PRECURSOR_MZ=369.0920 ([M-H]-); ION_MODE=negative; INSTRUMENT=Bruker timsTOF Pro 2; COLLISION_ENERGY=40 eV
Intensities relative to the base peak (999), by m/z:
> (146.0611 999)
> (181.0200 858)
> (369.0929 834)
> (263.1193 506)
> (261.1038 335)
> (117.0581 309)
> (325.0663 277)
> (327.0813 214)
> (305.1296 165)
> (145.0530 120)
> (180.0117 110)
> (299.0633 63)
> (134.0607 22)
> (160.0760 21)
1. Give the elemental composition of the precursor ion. C19H17N2O4S-
2. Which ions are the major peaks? 327.0813 C17H15N2O3S-, 325.0663 C17H13N2O3S-, 181.0200 C8H7NO2S-, 146.0611 C9H8NO-, 117.0581 C8H7N-
3. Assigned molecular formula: C19H18N2O4S
4. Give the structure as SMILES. CC(=O)N1CCc2ccc(S(=O)(=O)Nc3ccc4occ(C)c4c3)cc21
